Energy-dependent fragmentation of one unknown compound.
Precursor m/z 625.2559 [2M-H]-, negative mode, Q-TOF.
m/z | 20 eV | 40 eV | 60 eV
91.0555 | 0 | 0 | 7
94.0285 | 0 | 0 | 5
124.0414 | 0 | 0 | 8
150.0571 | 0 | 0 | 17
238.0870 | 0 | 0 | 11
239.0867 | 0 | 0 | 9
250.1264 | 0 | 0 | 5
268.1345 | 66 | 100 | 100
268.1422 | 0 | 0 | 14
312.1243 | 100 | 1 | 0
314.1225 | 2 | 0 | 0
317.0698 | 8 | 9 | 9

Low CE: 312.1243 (C18H18NO4-) most intense. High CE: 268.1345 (C17H18NO2-) most intense.
1. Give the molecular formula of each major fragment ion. 312.1243 C18H18NO4-, 268.1345 C17H18NO2-, 238.0870 C15H12NO2-, 150.0571 C8H8NO2-
2. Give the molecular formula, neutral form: C18H19NO4
3. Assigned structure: C1CN(C(=O)c2ccoc2C)CCC1(C(=O)O)c1ccccc1
